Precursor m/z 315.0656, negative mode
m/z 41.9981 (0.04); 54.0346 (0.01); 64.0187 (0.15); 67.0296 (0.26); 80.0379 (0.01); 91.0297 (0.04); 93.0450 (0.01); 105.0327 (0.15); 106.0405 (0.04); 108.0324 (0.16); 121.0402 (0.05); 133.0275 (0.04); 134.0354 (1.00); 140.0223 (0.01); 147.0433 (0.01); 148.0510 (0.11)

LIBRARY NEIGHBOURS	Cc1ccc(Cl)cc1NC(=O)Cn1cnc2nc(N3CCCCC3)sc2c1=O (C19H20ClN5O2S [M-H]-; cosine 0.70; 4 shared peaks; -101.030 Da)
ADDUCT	[M-H]-
FORMULA	C15H13ClN4O2
PRECURSOR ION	C15H12ClN4O2-
FRAGMENTS	148.0510 C7H6N3O-; 134.0354 C6H4N3O-; 106.0405 C5H4N3-; 105.0327 C5H3N3-; 41.9981 CNO-
SMILES	O=C(Cn1ccn2nccc2c1=O)NCc1ccc(Cl)cc1
INSTRUMENT	Orbitrap ID-X
COLLISION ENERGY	NCE 60%
